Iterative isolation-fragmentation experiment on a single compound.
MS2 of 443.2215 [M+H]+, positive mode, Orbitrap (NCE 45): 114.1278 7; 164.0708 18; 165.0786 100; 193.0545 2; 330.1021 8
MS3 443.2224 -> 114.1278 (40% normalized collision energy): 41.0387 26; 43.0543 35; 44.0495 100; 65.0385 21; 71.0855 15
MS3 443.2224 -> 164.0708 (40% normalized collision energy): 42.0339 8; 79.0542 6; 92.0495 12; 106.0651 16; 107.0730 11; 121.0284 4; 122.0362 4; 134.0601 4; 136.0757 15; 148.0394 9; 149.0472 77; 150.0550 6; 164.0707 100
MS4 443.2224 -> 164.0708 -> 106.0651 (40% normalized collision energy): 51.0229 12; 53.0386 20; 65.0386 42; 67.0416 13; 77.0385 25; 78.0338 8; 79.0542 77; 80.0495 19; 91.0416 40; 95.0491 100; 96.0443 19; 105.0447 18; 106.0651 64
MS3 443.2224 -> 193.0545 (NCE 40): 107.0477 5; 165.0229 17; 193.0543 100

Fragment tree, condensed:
C22H31N6O2S+ -(C15H15N5O2S)-> C7H16N+
C22H31N6O2S+ -(C13H21N5S)-> C9H10NO2+ -(C2H2O2)-> C7H8N+
C22H31N6O2S+ -(C14H22N2O2)-> C8H9N4S+
1. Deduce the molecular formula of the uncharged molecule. C22H30N6O2S
2. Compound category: Organosulfur compounds > Thioethers > Aryl thioethers
3. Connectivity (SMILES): c12cc(N(C)C)c(Sc3nc4c(N)nccc4n3CCNCC(C)(C)C)cc1OCO2
